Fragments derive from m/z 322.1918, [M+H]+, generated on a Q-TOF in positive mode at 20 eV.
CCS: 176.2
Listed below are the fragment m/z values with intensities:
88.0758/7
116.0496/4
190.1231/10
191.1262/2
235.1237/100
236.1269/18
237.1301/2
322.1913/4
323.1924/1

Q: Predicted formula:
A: C20H23N3O
Q: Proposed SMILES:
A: N#Cc1cccc(CNCC(c2ccccc2)N2CCOCC2)c1
Q: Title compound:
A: 3-({[2-(morpholin-4-yl)-2-phenylethyl]amino}methyl)benzonitrile
